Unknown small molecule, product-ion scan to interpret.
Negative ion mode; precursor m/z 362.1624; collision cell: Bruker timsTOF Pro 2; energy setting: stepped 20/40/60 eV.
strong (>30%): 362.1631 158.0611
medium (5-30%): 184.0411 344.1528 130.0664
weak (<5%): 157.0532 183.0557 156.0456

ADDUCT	[M-H]-
NEUTRAL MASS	363.1695
PRECURSOR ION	C20H20N5O2-
FORMULA	C20H21N5O2
GROUPS	amide, aniline nitrogen, benzene ring, pyridine, piperidine
SMILES	O=C(Cc1cc2ccccc2[nH]c1=O)NC1CCCN(c2cccnn2)C1
